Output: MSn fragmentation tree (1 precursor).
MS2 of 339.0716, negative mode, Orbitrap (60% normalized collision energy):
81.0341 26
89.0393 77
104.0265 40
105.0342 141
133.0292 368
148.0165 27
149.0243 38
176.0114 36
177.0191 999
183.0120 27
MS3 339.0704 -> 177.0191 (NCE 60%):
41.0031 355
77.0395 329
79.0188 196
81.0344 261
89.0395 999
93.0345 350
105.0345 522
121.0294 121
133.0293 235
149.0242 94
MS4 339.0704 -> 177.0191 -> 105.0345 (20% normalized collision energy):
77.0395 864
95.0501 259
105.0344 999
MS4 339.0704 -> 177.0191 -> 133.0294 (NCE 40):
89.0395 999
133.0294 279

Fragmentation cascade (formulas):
C15H15O9- -(C6H10O5)-> C9H5O4- -(CO2)-> C8H5O2-
1. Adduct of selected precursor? [M-H]-
2. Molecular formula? C15H16O9
3. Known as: Esculin
4. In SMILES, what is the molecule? O=c1ccc2cc(OC3OC(CO)C(O)C(O)C3O)c(O)cc2o1
5. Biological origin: Fraxinus ornus, Fraxinus longicuspis, Taraxacum officinale, Olea europaea, among others
